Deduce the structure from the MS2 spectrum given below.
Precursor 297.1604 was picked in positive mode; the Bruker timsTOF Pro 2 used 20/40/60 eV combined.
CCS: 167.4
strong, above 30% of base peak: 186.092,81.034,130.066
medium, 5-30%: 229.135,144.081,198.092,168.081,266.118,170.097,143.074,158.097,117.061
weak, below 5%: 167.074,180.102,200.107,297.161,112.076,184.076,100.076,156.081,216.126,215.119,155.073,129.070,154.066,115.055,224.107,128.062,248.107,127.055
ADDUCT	[M+H]+
NEUTRAL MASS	296.1525
FORMULA	C18H20N2O2
RDBE	10
SMILES	CN(Cc1ccco1)C(=O)CCCc1c[nH]c2ccccc12
